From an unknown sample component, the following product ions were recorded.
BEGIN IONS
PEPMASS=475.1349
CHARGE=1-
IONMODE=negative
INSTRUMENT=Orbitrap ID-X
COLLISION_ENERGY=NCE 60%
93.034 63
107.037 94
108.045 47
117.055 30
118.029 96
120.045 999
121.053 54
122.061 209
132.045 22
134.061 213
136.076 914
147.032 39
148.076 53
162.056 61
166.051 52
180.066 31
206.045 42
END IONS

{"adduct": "[M-H]-", "formula": "C22H24N2O10", "smiles": "O=C(O)CN(CC(=O)O)c1ccccc1OCCOc1ccccc1N(CC(=O)O)CC(=O)O", "name": "BAPTA"}
